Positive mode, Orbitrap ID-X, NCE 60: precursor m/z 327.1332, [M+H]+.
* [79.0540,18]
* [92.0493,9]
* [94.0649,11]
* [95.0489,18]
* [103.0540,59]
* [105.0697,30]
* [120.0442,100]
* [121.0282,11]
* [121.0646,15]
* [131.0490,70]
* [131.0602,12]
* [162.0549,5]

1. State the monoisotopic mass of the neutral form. 326.1267
2. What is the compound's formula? C18H18N2O4
3. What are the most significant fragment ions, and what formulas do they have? 131.0602 C8H7N2+, 131.0490 C9H7O+, 121.0646 C8H9O+, 120.0442 C7H6NO+, 105.0697 C8H9+, 103.0540 C8H7+, 95.0489 C6H7O+, 79.0540 C6H7+
4. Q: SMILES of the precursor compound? CC(=O)Nc1ccc(C(=O)NCCc2ccc(C(=O)O)cc2)cc1
